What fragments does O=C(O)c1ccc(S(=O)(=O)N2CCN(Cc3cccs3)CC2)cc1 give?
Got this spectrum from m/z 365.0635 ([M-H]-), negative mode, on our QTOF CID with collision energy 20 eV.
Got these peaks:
{"mz_values": [141.0013,245.0436,293.0426,321.0751,365.0645],
 "intensity_values": [19,6,2,76,100],
 "ion": ["C6H5O2S-","C9H13N2O2S2-","C13H13N2O2S2-","C15H17N2O2S2-","C16H17N2O4S2-"]}
CCS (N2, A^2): 178.8
